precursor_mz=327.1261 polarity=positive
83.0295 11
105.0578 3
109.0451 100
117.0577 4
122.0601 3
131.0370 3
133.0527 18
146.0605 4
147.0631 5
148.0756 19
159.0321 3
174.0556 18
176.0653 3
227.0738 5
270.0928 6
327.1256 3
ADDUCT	[M+H]+
NEUTRAL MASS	326.1179
FORMULA	C17H15FN4O2
FRAGMENTS	109.0451 C7H6F+
DIAGNOSTIC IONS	109.0451 = fluorobenzyl
SMILES	COc1ccc(-n2cc(C(=O)NCc3ccccc3F)nn2)cc1
INSTRUMENT	Bruker timsTOF Pro 2
COLLISION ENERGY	stepped 20/40/60 eV
CCS	181.9
